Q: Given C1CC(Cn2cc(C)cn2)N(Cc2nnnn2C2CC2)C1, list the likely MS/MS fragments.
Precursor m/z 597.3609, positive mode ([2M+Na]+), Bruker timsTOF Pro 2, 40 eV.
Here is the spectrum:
strong (>30%): 310.175 [C14H21N7Na+]
medium (5-30%): 178.135 [C10H16N3+] 200.117 227.131
weak (<5%): 96.081 [C6H10N+]
